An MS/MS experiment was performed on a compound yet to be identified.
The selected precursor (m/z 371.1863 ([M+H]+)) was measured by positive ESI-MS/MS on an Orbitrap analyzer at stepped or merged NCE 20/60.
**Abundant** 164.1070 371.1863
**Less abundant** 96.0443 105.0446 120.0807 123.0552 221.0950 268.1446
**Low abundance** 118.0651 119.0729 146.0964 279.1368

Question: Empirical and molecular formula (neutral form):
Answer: C23H22N4O
Question: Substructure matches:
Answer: aniline nitrogen; benzene ring; pyridine; morpholine; imidazole
Question: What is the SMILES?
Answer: c1ccc(Nc2c(-c3ccc(N4CCOCC4)cc3)nc3ccccn23)cc1
